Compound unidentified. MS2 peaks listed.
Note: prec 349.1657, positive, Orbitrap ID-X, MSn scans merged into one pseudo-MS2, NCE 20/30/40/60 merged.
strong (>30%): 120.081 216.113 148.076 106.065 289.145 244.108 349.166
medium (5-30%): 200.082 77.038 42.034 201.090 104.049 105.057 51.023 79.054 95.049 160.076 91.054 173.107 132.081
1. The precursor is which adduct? [M+H]+
2. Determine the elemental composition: C20H20N4O2
3. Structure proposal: CN(C)c1cccc(-c2nc(C3CC(=O)N(c4ccccc4)C3)no2)c1
4. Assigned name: 4-{5-[3-(dimethylamino)phenyl]-1,2,4-oxadiazol-3-yl}-1-phenylpyrrolidin-2-one
